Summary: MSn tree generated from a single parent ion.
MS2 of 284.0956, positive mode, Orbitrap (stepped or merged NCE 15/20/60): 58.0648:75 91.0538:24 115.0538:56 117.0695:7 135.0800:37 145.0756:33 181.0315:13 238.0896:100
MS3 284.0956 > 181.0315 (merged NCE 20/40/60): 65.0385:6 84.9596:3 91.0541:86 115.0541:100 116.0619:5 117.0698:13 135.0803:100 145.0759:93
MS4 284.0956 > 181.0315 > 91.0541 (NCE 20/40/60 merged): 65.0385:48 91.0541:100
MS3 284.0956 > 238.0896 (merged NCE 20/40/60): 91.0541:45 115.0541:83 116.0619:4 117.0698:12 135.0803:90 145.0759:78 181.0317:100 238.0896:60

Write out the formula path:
C13H18NO4S+ -(C4H9NO2)-> C9H9O2S+ -(C2H2O2S)-> C7H7+
C13H18NO4S+ -(CH2O2)-> C12H16NO2S+
Adduct: [M+H]+
Formula: C13H17NO4S
Smiles: CC(C(=O)O)N(C)S(=O)(=O)c1ccc2c(c1)CCC2
